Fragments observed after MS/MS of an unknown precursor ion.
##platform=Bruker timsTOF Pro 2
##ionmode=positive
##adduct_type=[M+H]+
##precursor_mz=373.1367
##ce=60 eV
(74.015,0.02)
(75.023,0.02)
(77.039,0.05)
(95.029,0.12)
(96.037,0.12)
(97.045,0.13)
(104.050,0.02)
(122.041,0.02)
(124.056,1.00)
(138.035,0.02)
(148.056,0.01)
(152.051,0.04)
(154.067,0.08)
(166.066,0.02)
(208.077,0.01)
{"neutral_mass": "372.1285", "precursor_ion": "C20H19F2N2O3+", "fragments": "154.067 C8H9FNO+, 152.051 C8H7FNO+, 124.056 C7H7FN+, 97.045 C6H6F+, 96.037 C6H5F+, 95.029 C6H4F+, 77.039 C6H5+", "diagnostic_ions": "77.039 = phenyl", "formula": "C20H18F2N2O3", "rdbe": "12", "groups": "amide, lactam, benzene ring, aryl fluoride", "smiles": "O=C1CCC(C(=O)N2CCOc3cccc(F)c32)CN1c1cccc(F)c1"}
